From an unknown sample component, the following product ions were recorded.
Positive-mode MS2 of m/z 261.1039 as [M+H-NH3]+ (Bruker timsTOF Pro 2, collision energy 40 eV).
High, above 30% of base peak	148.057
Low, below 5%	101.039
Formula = C14H16FN3O2
Smiles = CCN(CC(N)=O)C(=O)Cc1c[nH]c2ccc(F)cc12
